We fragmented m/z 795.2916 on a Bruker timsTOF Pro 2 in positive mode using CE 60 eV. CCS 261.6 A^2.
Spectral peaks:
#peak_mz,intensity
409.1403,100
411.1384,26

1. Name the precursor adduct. [2M+Na]+
2. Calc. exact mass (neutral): 386.1510
3. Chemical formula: C20H23ClN4O2
4. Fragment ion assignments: 409.1403 C20H23ClN4NaO2+
